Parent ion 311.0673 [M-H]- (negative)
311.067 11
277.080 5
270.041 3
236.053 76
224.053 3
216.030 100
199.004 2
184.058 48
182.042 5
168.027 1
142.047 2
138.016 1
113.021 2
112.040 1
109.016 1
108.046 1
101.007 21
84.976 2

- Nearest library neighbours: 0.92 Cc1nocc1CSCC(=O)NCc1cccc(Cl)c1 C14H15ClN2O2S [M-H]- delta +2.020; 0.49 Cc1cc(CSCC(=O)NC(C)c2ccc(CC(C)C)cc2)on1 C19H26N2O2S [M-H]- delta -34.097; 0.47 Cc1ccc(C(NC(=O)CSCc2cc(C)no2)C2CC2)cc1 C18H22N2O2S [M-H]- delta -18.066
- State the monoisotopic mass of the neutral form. 312.0744
- MolecularFormula: C14H14F2N2O2S
- Main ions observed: 216.030 C9H8F2NOS-, 184.058 C9H8F2NO-, 182.042 C9H6F2NO-, 101.007 C4H5OS-
- Structure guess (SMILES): Cc1nocc1CSCC(=O)NCc1cc(F)cc(F)c1
- MS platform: Bruker timsTOF Pro 2
- CE: 20 eV
- CCS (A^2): 178.2
